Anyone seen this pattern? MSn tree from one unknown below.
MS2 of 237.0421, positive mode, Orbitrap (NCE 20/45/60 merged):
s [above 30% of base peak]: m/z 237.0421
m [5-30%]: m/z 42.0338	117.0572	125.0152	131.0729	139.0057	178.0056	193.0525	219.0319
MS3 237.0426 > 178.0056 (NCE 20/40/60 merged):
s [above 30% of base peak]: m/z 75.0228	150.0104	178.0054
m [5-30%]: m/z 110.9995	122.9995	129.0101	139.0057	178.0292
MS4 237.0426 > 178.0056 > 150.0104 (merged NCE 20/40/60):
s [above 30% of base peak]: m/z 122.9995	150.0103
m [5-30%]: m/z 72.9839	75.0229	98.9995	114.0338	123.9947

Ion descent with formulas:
C11H10ClN2O2+ -(C2H5NO)-> C9H5ClNO+ -(CO)-> C8H5ClN+
ADDUCT: [M+H]+
FORMULA: C11H9ClN2O2
SMILES: c1cc(-n2cc(C(=O)O)c(C)n2)ccc1Cl
